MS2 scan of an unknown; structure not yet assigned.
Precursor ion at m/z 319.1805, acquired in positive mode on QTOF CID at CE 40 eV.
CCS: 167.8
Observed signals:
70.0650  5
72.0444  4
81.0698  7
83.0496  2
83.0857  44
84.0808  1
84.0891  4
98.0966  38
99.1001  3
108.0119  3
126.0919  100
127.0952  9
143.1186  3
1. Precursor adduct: [M+H]+
2. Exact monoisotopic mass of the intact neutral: 318.1726
3. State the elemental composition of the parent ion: C13H27N4O3S+
4. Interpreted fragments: 126.0919 C7H12NO+; 98.0966 C6H12N+; 83.0857 C6H11+
5. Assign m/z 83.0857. C6H11+
6. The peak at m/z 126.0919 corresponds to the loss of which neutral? C6H15N3O2S
7. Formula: C13H26N4O3S
8. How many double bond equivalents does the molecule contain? 3
9. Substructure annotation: sulfonamide; urea; piperazine
10. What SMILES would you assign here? CN(C)S(=O)(=O)N1CCN(C(=O)N2CCCCCC2)CC1
11. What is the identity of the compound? 4-(azepane-1-carbonyl)-N,N-dimethylpiperazine-1-sulfonamide
